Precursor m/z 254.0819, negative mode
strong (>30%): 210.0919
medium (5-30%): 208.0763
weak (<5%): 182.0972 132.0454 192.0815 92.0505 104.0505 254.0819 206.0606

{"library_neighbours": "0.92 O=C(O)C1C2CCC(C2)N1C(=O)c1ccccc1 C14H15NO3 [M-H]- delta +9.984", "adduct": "[M-H]-", "candidate_formulas": "C13H15F2NS (-0.6 ppm), C15H13NO3 (-1.4 ppm), C9H14N5O2P (+2.6 ppm); 12 CHNOPSFCl formulas within 5 ppm", "formula": "C15H13NO3", "class": "Organic oxygen compounds > Organooxygen compounds > Carbonyl compounds", "groups": "carboxylic acid, ketone, benzene ring", "name": "Ketorolac", "smiles": "O=C(c1ccccc1)c1ccc2n1CCC2C(=O)O", "instrument": "Orbitrap ID-X, MSn scans merged into one pseudo-MS2", "collision_energy": "stepped or merged NCE 15/20/40/60"}
